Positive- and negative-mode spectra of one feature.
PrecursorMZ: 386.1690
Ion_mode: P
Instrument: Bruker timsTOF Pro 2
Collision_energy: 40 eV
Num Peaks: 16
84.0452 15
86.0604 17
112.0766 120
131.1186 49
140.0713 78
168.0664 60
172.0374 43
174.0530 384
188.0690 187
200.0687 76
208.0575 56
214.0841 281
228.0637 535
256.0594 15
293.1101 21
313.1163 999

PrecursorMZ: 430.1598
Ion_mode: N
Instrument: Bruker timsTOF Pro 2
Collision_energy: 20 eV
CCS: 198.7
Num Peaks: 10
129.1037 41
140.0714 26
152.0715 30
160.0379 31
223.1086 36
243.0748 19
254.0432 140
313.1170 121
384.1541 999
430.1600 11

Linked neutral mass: 385.1617 from 386.1690 as [M+H]+, 385.1616 from 430.1598 as [M+HCOO]-
1. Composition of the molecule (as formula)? C18H22F3N3O3
2. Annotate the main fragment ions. from the [M+HCOO]- precursor, 384.1541 C18H21F3N3O3-; 313.1170 C15H16F3N2O2-; 254.0432 C12H7F3NO2-; 223.1086 C11H15N2O3-; 129.1037 C6H13N2O-
3. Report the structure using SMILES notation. CCNC(=O)CN(CC)C(=O)C1CC(=O)N(c2cccc(C(F)(F)F)c2)C1
